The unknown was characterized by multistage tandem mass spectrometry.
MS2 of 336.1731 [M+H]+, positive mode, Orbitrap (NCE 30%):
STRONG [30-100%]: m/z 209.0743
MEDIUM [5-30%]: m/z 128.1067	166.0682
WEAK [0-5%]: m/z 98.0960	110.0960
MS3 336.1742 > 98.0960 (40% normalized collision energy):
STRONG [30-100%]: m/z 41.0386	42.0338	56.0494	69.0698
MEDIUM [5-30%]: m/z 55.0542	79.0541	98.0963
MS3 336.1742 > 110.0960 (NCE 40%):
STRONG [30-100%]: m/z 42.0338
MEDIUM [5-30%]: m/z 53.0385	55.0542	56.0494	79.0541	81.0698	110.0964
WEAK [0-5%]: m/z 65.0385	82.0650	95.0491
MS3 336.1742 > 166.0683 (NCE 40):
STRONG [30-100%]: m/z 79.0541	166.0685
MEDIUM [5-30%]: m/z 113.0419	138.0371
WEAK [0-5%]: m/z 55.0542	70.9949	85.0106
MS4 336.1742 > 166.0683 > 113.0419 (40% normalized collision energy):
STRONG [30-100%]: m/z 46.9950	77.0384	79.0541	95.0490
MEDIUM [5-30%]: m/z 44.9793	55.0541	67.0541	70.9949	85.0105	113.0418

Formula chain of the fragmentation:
C17H26N3O2S+ -(C11H14N2O2S)-> C6H12N+
C17H26N3O2S+ -(C10H14N2O2S)-> C7H12N+
C17H26N3O2S+ -(C8H14N2O2)-> C9H12NS+ -(C3H3N)-> C6H9S+
formula: C17H25N3O2S
smiles: O=C(NCCc1nc2c(s1)CCCC2)N1CCC2(CCO2)CC1
